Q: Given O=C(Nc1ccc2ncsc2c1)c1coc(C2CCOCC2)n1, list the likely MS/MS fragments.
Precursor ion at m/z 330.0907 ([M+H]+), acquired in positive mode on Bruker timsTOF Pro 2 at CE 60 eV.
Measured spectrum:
77.0391	38
79.0549	24
90.0345	50
94.0659	72
106.0296	45
106.0656	23
122.0065	63
122.0609	44
134.0063	94
149.0172	154
150.0013	78
150.0558	33
151.0329	22
177.0122	999
